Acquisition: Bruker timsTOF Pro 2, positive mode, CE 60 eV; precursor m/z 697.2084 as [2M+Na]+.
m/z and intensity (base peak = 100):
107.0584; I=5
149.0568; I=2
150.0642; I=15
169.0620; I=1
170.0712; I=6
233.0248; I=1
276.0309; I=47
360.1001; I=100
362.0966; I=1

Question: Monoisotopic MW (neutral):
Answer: 337.1096
Question: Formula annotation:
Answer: C15H19N3O4S
Question: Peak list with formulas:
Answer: 150.0642 C5H9N3NaO+, 107.0584 C4H8N2Na+
Question: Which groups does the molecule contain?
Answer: sulfonamide, benzene ring
Question: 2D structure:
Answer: c1cc2c(c(S(=O)(=O)Nc3nnc(CCC)o3)c1)OC(C)(C)C2
